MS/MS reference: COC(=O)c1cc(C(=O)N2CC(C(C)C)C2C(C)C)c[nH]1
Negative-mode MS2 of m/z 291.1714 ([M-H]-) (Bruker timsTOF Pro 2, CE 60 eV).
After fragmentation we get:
high [> 30 %]: 123.032 [C6H5NO2-]; 124.040 [C6H6NO2-]. mid [5–30 %]: 94.029 [C5H4NO-].
Ion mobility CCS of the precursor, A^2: 191.9
